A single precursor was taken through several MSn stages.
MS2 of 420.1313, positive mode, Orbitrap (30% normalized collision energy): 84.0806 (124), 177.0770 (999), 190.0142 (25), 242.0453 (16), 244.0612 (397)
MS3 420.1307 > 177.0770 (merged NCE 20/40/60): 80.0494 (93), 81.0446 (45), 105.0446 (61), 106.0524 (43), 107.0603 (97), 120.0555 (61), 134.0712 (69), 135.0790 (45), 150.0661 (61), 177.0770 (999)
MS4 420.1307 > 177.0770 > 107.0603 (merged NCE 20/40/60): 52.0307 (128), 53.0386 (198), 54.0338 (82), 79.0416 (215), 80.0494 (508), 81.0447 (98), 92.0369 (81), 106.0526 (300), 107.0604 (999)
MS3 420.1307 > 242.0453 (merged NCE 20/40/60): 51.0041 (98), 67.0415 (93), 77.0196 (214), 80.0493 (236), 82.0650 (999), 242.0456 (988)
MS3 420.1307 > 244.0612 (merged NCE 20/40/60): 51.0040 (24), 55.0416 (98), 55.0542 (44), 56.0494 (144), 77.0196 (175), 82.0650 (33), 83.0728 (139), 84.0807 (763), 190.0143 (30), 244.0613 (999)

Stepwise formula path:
C16H21F3N5O3S+ -(C8H12F3NO2S)-> C8H9N4O+ -(C2H2N2O)-> C6H7N2+
C16H21F3N5O3S+ -(C8H10N4O)-> C8H11F3NO2S+
C16H21F3N5O3S+ -(C8H8N4O)-> C8H13F3NO2S+
Adduct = [M+H]+
Formula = C16H20F3N5O3S
Smiles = n1cc(-c2cnn(C)c2)cnc1OC1CCN(S(=O)(=O)CCC(F)(F)F)CC1
